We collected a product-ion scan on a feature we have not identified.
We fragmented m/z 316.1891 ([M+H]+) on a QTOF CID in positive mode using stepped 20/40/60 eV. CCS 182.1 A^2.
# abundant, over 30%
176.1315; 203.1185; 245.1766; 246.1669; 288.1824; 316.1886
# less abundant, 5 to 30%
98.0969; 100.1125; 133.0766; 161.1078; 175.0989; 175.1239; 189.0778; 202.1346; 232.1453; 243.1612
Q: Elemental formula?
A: C15H21N7O
Q: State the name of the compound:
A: 6-(4-methylpiperidin-1-yl)-N-[2-(2H-1,2,3,4-tetrazol-2-yl)ethyl]pyridine-3-carboxamide
Q: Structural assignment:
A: CC1CCN(c2ccc(C(=O)NCCn3ncnn3)cn2)CC1
